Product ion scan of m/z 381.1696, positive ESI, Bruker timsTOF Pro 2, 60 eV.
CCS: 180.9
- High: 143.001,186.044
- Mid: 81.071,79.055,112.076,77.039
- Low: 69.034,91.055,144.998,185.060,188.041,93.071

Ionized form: [M+H]+
Write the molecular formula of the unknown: C18H25ClN4O3
Translate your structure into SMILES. C12(CCOCC1)CCN(C(=O)c1c(Cl)cnn1C)CCN2C(=O)C1CC1
